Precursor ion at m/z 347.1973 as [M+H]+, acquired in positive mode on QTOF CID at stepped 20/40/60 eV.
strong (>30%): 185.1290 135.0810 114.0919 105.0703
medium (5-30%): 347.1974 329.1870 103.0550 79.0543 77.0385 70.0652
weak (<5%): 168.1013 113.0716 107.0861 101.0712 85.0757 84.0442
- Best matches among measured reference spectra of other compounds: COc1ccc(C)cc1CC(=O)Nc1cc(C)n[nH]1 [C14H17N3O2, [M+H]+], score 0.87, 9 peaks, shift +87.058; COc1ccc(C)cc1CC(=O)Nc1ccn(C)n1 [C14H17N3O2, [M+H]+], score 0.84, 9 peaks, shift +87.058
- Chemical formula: C19H26N2O4
- Peak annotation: 329.1870 C19H25N2O3+; 185.1290 C9H17N2O2+; 135.0810 C9H11O+; 114.0919 C6H12NO+; 105.0703 C8H9+
- Structure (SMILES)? COc1ccc(C)cc1CC(=O)NC1CCN(C2CCOCC2)C1=O
